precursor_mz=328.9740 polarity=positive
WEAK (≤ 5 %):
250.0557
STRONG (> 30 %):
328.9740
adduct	[M+H]+
formula	C15H9BrN2S
smiles	Brc1ccc(-c2cn3c(n2)sc2ccccc23)cc1
instrument	Orbitrap ID-X
collision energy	NCE 20%
